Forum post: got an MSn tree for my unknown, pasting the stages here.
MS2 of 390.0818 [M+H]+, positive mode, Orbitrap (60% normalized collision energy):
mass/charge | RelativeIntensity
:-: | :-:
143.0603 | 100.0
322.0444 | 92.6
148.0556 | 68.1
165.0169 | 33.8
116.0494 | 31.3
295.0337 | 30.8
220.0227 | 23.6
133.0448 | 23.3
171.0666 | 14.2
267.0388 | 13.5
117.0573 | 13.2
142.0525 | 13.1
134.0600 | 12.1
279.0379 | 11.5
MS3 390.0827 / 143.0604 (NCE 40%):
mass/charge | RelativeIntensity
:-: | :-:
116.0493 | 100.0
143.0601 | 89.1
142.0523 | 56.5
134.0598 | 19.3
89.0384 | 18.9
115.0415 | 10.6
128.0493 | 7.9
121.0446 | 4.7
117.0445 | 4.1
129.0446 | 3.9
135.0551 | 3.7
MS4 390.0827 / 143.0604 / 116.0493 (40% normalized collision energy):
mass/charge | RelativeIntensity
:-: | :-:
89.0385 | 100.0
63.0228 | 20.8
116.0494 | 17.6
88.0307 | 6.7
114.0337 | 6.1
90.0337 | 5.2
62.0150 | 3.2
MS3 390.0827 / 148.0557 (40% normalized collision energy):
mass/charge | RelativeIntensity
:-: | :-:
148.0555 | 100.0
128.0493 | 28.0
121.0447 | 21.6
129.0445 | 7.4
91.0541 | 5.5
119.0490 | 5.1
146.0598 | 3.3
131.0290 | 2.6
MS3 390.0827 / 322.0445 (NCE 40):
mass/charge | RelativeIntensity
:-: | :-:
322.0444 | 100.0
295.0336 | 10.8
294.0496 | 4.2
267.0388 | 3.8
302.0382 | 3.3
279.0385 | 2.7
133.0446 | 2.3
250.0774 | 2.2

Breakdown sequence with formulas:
C20H13FN5OS+, minus C3H4N2 gives C17H9FN3OS+
1. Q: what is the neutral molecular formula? C20H12FN5OS
2. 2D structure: c1(-c2ccnc(-n3cccn3)c2)nc2cc(-c3ccc(F)cc3)sc2c(=O)[nH]1
